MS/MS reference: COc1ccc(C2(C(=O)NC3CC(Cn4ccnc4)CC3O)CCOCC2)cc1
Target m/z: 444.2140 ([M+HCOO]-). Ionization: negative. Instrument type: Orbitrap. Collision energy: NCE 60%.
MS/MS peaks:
ABUNDANT (over 30%): m/z 67.0296 44.9977 175.0758 41.9981
LESS ABUNDANT (5 to 30%): m/z 145.0652 176.0836 108.0212
LOW ABUNDANCE (up to 5%): m/z 208.0737 138.0553 146.0731
